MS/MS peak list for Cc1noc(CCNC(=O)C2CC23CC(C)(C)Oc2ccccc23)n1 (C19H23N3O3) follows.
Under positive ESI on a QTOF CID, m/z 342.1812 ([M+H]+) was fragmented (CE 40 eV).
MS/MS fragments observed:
215.1075 / 26.5
197.0969 / 43.8
187.1125 / 14.8
182.0732 / 18.6
181.0656 / 8.6
179.0863 / 77.8
176.0715 / 7.0
173.0605 / 89.9
167.0866 / 15.2
160.0523 / 54.7
159.0810 / 8.0
159.0448 / 71.4
158.0708 / 8.2
155.0862 / 7.2
145.0654 / 25.0
131.0498 / 100.0
111.0559 / 11.1
107.0499 / 11.4
103.0548 / 21.2
99.0560 / 8.4
